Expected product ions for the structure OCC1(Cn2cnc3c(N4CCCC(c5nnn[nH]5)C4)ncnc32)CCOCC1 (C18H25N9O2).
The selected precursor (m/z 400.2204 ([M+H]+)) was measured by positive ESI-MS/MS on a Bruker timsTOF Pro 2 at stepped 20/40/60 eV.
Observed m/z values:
400.221 100 C18H26N9O2+
372.215 22
330.193 24 C17H24N5O2+
290.162 14 C14H20N5O2+
227.105 26
202.109 25 C10H12N5+
148.062 16 C6H6N5+
Ion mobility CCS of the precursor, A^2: 197.2
